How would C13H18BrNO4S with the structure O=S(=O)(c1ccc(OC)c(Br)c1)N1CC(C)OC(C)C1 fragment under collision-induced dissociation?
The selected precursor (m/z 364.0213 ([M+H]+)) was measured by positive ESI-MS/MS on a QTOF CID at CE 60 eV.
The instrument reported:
>30%: [78.0468, 154.9499, 169.9381]
5-30%: [70.0655, 75.0231, 76.0304, 77.0383, 79.0172, 107.0133, 184.9569]
Collision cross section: 172.2
